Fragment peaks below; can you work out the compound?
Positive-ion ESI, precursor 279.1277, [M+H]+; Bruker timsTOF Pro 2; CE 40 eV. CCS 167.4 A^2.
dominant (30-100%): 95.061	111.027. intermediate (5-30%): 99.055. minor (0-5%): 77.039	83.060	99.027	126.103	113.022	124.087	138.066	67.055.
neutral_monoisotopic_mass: 278.1201. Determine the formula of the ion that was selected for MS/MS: C13H19N4OS+. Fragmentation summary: 111.027 C6H7S+; 99.055 C4H7N2O+; 95.061 C5H7N2+. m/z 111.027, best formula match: C6H7S+. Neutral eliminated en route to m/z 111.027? C7H12N4O. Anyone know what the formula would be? C13H18N4OS. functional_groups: urea; thiophene; pyrazole. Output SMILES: Cc1ccsc1CNC(=O)N(C)Cc1cnn(C)c1. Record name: 3-methyl-3-[(1-methyl-1H-pyrazol-4-yl)methyl]-1-[(3-methylthiophen-2-yl)methyl]urea.
